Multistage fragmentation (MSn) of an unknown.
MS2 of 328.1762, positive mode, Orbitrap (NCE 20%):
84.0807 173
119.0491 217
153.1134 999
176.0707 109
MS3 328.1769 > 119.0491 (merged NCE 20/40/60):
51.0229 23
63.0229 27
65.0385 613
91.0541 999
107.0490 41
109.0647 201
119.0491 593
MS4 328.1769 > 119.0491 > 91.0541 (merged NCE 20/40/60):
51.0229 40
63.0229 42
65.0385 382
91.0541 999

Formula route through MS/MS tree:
C17H22N5O2+ -(C9H15N5O)-> C8H7O+ -(CO)-> C7H7+
Ionized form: [M+H]+. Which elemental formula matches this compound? C17H21N5O2. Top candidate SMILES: Cc1ccccc1C(=O)NCC(=O)N1CCCC(n2cncn2)C1.
